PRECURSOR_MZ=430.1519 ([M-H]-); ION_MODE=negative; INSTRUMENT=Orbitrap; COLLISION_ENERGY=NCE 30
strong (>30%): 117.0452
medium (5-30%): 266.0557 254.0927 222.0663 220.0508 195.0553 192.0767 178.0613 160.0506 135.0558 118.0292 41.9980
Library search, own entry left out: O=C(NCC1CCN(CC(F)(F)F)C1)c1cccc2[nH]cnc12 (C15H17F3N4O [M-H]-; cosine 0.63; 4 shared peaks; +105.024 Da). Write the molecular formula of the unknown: C23H21N5O4. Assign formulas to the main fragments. 222.0663 C13H8N3O-; 118.0292 C7H4NO-; 117.0452 C7H5N2-. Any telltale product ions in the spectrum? 41.9980 = cyanate. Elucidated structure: COc1ccccc1C=NNC(=O)c1cccc(C(=O)NN=Cc2ccccc2OC)n1.
